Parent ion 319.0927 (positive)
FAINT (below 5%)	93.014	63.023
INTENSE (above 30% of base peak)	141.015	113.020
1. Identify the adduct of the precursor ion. [M+H]+
2. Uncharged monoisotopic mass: 318.0850
3. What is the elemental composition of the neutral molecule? C13H16F2N2O3S
4. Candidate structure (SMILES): CCS(=O)(=O)N1CCN(C(=O)c2c(F)cccc2F)CC1
5. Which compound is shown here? 1-(2,6-difluorobenzoyl)-4-(ethanesulfonyl)piperazine
6. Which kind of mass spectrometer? Bruker timsTOF Pro 2
7. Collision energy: 60 eV
8. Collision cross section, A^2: 165.4
